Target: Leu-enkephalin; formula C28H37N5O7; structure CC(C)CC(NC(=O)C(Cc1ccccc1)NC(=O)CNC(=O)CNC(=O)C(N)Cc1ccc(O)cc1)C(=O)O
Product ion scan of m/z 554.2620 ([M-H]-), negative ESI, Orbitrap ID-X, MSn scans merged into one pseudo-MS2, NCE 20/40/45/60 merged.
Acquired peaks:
m/z 41.9983/134|95.0249/243|112.0515/174|116.0504/103|128.0463/84|130.0620/371|130.0871/536|169.0729/202|179.0821/73|187.0832/94|236.1033/648|554.2602/999
